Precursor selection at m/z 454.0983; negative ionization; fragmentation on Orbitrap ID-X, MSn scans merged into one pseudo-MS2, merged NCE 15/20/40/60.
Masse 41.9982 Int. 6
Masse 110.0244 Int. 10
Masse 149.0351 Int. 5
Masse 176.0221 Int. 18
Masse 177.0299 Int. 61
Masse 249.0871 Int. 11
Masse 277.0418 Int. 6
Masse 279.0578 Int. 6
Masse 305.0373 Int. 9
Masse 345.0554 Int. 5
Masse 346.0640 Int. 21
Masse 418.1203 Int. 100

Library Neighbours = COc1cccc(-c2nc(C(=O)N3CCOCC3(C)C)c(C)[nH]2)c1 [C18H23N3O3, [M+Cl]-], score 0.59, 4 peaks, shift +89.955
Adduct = [M+Cl]-
Neutral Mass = 419.1293
Formula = C20H19F2N3O5
Precursor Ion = C20H19ClF2N3O5-
Fragments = 418.1203 C20H18F2N3O5-; 346.0640 C16H10F2N3O4-; 177.0299 C8H5N2O3-; 110.0244 C5H4NO2-; 41.9982 CNO-
Smiles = CC1CCOC2Cn3cc(C(=O)NCc4ccc(F)cc4F)c(=O)c(O)c3C(=O)N12
Name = Dolutegravir
